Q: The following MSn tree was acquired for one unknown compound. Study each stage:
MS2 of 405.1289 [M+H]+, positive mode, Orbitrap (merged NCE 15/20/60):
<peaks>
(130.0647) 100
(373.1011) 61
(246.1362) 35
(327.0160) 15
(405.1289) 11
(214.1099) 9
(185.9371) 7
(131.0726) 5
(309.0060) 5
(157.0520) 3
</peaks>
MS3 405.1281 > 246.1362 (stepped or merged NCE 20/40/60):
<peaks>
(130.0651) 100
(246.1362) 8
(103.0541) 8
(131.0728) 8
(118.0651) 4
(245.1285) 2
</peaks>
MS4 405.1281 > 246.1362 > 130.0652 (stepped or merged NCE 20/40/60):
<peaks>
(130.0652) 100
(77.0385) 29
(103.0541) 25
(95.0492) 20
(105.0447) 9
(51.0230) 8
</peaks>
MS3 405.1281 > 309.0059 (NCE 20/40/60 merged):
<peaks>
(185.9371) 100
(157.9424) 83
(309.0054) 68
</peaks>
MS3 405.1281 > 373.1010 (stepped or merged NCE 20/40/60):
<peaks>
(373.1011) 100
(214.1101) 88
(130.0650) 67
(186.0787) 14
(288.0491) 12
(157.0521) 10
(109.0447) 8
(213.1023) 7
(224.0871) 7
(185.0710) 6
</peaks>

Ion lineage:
C20H22FN2O4S+ -(C6H4FO2S)-> C14H18N2O2+ -(C5H10NO2)-> C9H8N+
C20H22FN2O4S+ -(CH4O)-> C19H18FN2O3S+
Q: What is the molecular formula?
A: C20H21FN2O4S
Q: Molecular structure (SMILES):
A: COCCCNC(=O)Cn1cc(S(=O)(=O)c2ccc(F)cc2)c2ccccc21
